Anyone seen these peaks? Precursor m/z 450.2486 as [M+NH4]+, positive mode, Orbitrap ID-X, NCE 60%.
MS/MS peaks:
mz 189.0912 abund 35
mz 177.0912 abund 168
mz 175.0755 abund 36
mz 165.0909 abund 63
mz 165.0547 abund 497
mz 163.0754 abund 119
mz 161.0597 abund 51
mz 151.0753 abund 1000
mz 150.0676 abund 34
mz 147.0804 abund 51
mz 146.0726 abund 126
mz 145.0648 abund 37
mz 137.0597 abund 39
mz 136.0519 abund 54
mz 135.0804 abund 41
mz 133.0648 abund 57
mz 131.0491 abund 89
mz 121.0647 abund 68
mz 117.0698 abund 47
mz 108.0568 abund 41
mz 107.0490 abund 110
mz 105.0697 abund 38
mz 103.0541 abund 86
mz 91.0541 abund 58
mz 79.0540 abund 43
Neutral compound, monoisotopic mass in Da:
432.2148
Precursor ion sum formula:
C24H36NO7+
Which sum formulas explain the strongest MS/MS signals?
177.0912 C11H13O2+, 165.0547 C9H9O3+, 163.0754 C10H11O2+, 151.0753 C9H11O2+, 146.0726 C10H10O+
Label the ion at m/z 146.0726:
C10H10O+
Which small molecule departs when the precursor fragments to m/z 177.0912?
C13H23NO5
Identify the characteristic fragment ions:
121.0647 = methoxybenzyl; 107.0490 = hydroxybenzyl; 91.0541 = benzyl/tropylium
Based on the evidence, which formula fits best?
C24H32O7
Determine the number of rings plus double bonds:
9
So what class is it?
Lignans, neolignans and related compounds / Dibenzylbutane lignans
Origin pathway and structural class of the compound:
Shikimates and Phenylpropanoids; Lignans
Functional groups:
methoxy; benzene ring
Assigned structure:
COCC(Cc1ccc(OC)c(OC)c1)C(COC)Cc1cc(OC)c2c(c1)OCO2
Exam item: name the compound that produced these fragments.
Niranthin
Dominant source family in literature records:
Phyllanthaceae
